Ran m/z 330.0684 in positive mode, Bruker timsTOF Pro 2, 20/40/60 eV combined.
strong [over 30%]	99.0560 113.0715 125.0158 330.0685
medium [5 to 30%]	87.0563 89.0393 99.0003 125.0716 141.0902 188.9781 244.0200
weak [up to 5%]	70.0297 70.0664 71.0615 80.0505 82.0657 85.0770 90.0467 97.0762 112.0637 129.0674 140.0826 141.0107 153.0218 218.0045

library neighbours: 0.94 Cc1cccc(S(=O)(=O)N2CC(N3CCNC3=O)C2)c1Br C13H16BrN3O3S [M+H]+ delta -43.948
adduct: [M+H]+
formula: C13H16ClN3O3S
fragments: 125.0716 C6H9N2O+; 125.0158 C7H6Cl+; 113.0715 C5H9N2O+; 99.0560 C4H7N2O+; 89.0393 C7H5+
smiles: Cc1cccc(Cl)c1S(=O)(=O)N1CC(N2CCNC2=O)C1
